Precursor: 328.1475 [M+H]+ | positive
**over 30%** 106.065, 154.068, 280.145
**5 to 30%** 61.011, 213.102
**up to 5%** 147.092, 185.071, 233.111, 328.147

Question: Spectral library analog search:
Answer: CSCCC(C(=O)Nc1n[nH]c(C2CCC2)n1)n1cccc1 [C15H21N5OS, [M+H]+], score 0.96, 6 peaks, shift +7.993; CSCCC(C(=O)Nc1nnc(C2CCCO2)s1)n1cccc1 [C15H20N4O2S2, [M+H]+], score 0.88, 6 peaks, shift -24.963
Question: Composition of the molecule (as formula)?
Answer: C18H21N3OS
Question: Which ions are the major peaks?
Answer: 280.145 C17H18N3O+, 213.102 C13H13N2O+, 154.068 C8H12NS+, 147.092 C9H11N2+, 106.065 C7H8N+, 61.011 C2H5S+
Question: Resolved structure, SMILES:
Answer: CSCCC(C(=O)Nc1ccc2c(ccn2C)c1)n1cccc1
Question: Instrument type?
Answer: Orbitrap ID-X
Question: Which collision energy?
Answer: NCE 20%
